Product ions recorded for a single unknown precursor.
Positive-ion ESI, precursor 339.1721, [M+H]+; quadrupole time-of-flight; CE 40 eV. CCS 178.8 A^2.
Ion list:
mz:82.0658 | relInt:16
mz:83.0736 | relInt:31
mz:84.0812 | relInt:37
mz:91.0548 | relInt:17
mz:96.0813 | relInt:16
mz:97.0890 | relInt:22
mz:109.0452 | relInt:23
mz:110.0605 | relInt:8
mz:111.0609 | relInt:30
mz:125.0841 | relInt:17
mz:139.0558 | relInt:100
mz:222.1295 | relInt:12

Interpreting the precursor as [M+H]+ gives M = 339.1721 - 1.0073, i.e. 338.1648 Da.
Tolerance 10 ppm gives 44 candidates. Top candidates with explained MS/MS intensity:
C17H23FN2O4 +1.9 ppm, 100%
C15H20F2N6O -5.4 ppm, 100%
C10H20F2N8O3 +6.4 ppm, 100%
Explained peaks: C17H23FN2O4 ties C15H20F2N6O. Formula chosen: C17H23FN2O4 (+1.9 ppm, RDBE 7).
Peak-by-peak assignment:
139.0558 C8H8FO+, loss of C9H16N2O3
125.0841 C7H11NO+, loss of C10H13FNO3
111.0609 C7H8F+, loss of C10H16N2O4
109.0452 C7H6F+, loss of C10H18N2O4; fluorobenzyl
97.0890 C6H11N+, loss of C11H13FNO4
96.0813 C6H10N+, loss of C11H14FNO4
91.0548 C7H7+, loss of C10H17FN2O4
84.0812 C5H10N+, loss of C12H14FNO4; tetrahydropyridinium (piperidine type)
83.0736 C5H9N+, loss of C12H15FNO4
Cleavage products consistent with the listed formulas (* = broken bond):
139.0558 *COc1cc(C)ccc1F
125.0841 *CC(=O)N1CCC(*)CC1
111.0609 *c1cc(C)ccc1F
109.0452 *c1cc(C)ccc1F
ID: Cc1ccc(F)c(OCC(=O)N2CCC(N(C)CC(=O)O)CC2)c1  FORMULA: C17H23FN2O4
